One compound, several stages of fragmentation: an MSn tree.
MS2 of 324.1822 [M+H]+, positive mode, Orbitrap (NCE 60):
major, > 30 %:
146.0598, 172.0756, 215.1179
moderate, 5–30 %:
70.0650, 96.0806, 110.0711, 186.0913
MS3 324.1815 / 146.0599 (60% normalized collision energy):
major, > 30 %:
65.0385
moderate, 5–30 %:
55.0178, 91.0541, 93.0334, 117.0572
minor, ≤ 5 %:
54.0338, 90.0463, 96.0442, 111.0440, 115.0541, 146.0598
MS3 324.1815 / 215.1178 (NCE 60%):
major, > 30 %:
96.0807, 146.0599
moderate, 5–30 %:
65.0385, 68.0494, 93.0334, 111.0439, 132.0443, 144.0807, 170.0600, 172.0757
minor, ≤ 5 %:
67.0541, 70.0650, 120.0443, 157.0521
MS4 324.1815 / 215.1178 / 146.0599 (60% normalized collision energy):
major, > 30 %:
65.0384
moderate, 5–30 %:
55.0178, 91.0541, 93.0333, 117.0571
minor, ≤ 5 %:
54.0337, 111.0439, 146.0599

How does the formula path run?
C18H22N5O+, minus C9H14N4 gives C9H8NO+
C18H22N5O+, minus C5H7N3 gives C13H15N2O+, minus C4H7N gives C9H8NO+
Q: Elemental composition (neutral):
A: C18H21N5O
Q: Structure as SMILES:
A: c1ccc2oc(C3CCCN(Cc4nnc5n4CCC5)C3)nc2c1
